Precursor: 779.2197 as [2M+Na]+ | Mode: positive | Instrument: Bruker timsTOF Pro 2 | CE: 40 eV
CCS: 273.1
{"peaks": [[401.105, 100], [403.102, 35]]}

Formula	C19H20ClFN2O3
